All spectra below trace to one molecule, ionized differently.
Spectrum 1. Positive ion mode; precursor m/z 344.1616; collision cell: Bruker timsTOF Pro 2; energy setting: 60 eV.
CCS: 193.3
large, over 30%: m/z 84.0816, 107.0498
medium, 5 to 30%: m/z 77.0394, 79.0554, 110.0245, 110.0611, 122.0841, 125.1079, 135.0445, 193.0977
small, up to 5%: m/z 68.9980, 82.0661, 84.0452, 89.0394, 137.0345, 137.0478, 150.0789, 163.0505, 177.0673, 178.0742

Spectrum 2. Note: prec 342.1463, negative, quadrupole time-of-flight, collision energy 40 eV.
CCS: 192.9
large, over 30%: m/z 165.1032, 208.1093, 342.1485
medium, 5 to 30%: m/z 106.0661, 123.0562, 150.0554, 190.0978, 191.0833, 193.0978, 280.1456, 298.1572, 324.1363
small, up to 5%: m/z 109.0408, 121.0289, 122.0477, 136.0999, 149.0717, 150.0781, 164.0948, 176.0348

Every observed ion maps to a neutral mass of 343.1543 from 344.1616 as [M+H]+; 343.1536 from 342.1463 as [M-H]-.
formula: C18H21N3O4
fragments: from the [M-H]- precursor, 324.1363 C18H18N3O3-, 298.1572 C17H20N3O2-, 280.1456 C17H18N3O-, 208.1093 C10H14N3O2-, 165.1032 C9H13N2O-
smiles: Cc1nc(C(C)(C)C)[nH]c(=O)c1C(=O)NCc1ccc(C(=O)O)cc1
